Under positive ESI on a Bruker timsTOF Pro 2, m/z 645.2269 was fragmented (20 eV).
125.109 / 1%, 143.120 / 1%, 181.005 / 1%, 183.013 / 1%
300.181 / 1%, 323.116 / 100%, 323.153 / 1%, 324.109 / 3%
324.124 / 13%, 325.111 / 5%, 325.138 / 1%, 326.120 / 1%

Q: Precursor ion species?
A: [2M+H]+
Q: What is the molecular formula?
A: C14H18N4O3S
Q: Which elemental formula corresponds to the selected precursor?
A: C28H37N8O6S2+
Q: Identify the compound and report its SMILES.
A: CN1CCN(S(=O)(=O)c2c[nH]c3ncccc23)C(C)(C)C1=O
